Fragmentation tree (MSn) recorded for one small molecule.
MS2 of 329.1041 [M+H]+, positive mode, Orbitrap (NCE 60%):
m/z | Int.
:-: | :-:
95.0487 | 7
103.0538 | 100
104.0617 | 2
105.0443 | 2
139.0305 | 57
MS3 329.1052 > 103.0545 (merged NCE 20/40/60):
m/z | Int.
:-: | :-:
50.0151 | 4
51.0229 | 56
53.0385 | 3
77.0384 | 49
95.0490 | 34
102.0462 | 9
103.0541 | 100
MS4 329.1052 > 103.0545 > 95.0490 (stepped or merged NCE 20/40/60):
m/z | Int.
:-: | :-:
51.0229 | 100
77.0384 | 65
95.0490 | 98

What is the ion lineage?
C18H18ClN2O2+ -(C10H11ClN2O2)-> C8H7+
{"formula": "C18H17ClN2O2", "smiles": "O=C1CC(NCCc2ccccc2Cl)C(=O)N1c1ccccc1"}
